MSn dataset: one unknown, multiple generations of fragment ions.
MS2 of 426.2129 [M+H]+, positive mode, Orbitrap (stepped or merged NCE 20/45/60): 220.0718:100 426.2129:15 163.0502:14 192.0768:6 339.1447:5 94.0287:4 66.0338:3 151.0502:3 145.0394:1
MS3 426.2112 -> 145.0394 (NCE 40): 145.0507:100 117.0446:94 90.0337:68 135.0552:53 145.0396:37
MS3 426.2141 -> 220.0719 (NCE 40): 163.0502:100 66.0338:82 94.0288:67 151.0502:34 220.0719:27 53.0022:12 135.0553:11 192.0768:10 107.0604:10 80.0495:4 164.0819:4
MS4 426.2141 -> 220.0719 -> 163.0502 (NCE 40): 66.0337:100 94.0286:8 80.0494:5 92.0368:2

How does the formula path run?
C22H28N5O4+ -(C12H18N2O)-> C10H10N3O3+ -(C2H3NO)-> C8H7N2O2+
{"formula": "C22H27N5O4", "smiles": "Cn1c(=O)c2cc(C(=O)Nc3ccc(CCN4CCOCC4)cc3)n(C)c2n(C)c1=O"}
